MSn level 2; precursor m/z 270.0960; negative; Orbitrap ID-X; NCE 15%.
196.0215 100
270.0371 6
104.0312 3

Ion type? [M-H]-
Based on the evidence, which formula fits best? C10H16F3NO4
Which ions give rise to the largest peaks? 104.0312 C4H4F2N-
Assigned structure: CC(C)(C)OC(=O)NC(CCC(F)(F)F)C(=O)O
